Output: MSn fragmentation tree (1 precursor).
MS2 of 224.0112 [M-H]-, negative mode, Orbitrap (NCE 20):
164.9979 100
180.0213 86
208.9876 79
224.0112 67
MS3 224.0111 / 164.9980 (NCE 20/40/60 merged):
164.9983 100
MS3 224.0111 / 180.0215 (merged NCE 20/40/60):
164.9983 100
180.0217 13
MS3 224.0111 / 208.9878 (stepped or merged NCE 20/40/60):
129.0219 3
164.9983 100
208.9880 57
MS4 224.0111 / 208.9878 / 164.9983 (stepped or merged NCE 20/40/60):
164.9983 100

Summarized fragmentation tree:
C10H7ClNO3-, minus C2H3O2 gives C8H4ClNO-
C10H7ClNO3-, minus CO2 gives C9H7ClNO-
C10H7ClNO3-, minus CH3 gives C9H4ClNO3-, minus CO2 gives C8H4ClNO-
- Formula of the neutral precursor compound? C10H8ClNO3
- Which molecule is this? 6-chloro-5-methoxy-1H-indole-3-carboxylic acid
- Can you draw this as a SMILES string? [nH]1cc(C(=O)O)c2cc(OC)c(Cl)cc12
